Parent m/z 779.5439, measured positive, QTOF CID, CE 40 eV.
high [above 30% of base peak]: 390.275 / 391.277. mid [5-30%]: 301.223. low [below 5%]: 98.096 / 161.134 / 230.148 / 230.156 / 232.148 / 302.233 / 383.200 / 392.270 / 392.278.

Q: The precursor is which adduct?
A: [2M+H]+
Q: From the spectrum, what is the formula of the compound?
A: C22H35N3O3
Q: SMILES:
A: Cc1ccccc1C(NC(=O)N1CCCC(N(C)CC(=O)O)CC1)C(C)(C)C
